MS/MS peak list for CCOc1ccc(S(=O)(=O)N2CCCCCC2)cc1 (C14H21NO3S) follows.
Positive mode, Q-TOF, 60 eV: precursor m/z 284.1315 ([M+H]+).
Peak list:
peak_mz: 63.023 65.039 70.065 77.038 81.033 84.081 91.054 92.026 98.097 103.054 109.029 121.064
height: 4 25 30 100 32 8 54 27 26 4 35 5
